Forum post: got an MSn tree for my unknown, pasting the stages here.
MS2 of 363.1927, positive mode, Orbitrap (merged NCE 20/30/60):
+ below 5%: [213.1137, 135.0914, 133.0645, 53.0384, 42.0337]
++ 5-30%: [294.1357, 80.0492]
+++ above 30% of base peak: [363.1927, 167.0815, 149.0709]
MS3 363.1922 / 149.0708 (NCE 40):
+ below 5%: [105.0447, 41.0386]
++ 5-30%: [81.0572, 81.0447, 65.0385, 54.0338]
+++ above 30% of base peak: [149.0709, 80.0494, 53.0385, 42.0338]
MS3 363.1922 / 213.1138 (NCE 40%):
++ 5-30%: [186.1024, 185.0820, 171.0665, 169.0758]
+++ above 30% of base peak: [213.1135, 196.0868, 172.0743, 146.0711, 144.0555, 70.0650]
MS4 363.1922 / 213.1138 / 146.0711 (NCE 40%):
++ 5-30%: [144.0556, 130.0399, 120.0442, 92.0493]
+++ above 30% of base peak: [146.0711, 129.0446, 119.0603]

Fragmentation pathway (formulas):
C20H23N6O+, minus C12H14N4 gives C8H9N2O+
C20H23N6O+, minus C8H10N2O gives C12H13N4+, minus C4H5N gives C8H8N3+
How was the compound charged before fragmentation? [M+H]+. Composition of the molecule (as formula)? C20H22N6O. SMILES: Cn1nc(C(=O)Nc2nc3ccccc3nc2N2CCCC2)cc1C1CC1.
